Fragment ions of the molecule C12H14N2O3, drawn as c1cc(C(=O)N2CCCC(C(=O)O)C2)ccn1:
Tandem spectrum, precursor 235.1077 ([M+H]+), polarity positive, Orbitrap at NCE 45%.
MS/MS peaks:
- Big peaks: 80.049
- Mid-size peaks: 106.028, 108.044, 128.070, 235.108
- Small peaks: 79.041, 82.065, 110.060, 123.055, 189.077, 189.102, 207.113
